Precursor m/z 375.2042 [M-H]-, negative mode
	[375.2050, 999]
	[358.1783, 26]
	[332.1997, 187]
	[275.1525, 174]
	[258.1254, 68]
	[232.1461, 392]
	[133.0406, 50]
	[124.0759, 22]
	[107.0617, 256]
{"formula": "C19H28N4O4", "precursor_ion": "C19H27N4O4-", "fragments": "332.1997 C18H26N3O3-, 275.1525 C14H19N4O2-, 258.1254 C14H16N3O2-, 232.1461 C13H18N3O-, 133.0406 C7H5N2O-, 107.0617 C6H7N2-", "smiles": "CC1C(C(=O)Nc2cccc(NC(N)=O)c2)CCCN1C(=O)OC(C)(C)C", "instrument": "Bruker timsTOF Pro 2", "collision_energy": "20/40/60 eV combined", "ccs": "201.9"}
